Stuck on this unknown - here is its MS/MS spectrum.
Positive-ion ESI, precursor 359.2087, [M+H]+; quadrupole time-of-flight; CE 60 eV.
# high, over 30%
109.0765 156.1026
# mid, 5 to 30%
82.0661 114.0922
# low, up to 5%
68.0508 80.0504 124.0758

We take [M+H]+, so the intact neutral weighs 359.2087 - 1.0073 = 358.2014 Da.
The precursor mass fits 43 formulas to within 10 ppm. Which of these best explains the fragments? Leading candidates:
C16H27FN4O4 -0.6 ppm, 100%
C12H26N10OS +0.7 ppm, 100%
C19H26N4O3 +2.6 ppm, 100%
Rather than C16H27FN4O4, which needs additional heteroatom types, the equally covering C19H26N4O3 is selected (+2.6 ppm, RDBE 9).
Sub-formulas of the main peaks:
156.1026 C8H14NO2+, loss of C11H13N3O
114.0922 C6H12NO+, loss of C13H15N3O2
109.0765 C6H9N2+, loss of C13H18N2O3
82.0661 C5H8N+, loss of C14H19N3O3
68.0508 C4H6N+, loss of C15H21N3O3
Substructures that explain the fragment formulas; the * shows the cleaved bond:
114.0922 *CC1CC(OC)CN1*
109.0765 *Cc1c(C)n[nH]c1C
Structure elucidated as COC1CC(COc2cccnc2)N(C(=O)CCc2c(C)n[nH]c2C)C1; its formula is C19H26N4O3.
